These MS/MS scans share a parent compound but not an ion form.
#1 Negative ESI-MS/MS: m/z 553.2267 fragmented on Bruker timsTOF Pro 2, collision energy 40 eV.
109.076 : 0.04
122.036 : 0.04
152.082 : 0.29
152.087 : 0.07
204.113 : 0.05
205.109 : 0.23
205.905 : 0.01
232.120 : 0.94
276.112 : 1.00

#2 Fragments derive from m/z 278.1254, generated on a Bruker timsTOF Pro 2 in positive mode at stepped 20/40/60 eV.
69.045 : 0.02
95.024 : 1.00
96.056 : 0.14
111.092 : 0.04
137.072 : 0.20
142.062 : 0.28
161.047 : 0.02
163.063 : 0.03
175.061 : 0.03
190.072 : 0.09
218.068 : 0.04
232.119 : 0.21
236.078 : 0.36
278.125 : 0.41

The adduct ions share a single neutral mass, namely 277.1170 from 553.2267 as [2M-H]-; 277.1181 from 278.1254 as [M+H]+.
formula: C12H15N5O3
fragments: from the [2M-H]- precursor, 276.112 C12H14N5O3-, 232.120 C11H14N5O-, 152.082 C7H10N3O-, 122.036 C5H4N3O-, 109.076 C6H9N2-
smiles: CCCn1nccc1C(=O)Nc1cnn(CC(=O)O)c1
